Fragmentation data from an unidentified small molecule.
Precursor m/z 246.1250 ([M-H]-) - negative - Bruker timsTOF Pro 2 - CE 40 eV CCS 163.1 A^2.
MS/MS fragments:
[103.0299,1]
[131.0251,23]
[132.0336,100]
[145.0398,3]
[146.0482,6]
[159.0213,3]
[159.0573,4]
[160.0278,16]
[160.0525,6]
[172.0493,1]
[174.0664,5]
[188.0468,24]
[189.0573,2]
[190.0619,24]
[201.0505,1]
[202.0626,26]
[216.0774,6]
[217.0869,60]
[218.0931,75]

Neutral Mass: 247.1321
Precursor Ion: C13H16N3O2-
Fragments: 218.0931 C11H12N3O2-, 217.0869 C11H11N3O2-, 202.0626 C10H8N3O2-, 188.0468 C9H6N3O2-, 132.0336 C7H4N2O-
Neutral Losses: C2H4 (ethylene) to 218.0931
Formula: C13H17N3O2
Rdbe: 7
Groups: amide, benzene ring, imidazole
Smiles: CCOc1nc2cc(C(=O)N(C)CC)ccc2[nH]1
